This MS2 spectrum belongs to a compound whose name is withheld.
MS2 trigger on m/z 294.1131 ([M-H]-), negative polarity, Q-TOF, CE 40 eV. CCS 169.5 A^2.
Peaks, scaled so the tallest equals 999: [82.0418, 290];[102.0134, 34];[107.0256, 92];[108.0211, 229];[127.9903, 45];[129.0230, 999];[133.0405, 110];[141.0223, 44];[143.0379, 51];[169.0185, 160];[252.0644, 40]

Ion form [M-H]-; neutral M computed as 294.1131 + 1.0073 = 295.1204.
Of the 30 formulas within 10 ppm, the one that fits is C13H18ClN5O (+1.3 ppm, RDBE 7).
Top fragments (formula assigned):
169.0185 C7H6ClN2O-, loss of C6H11N3
133.0405 C7H5N2O-, loss of C6H12ClN3
129.0230 C5H6ClN2-, loss of C8H11N3O
108.0211 C4H2N3O-, loss of C9H15ClN2
82.0418 C3H4N3-, loss of C10H13ClN2O
Hence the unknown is Cc1nn(CC(=O)Nc2ccnn2C(C)C)c(C)c1Cl, corresponding to C13H18ClN5O.
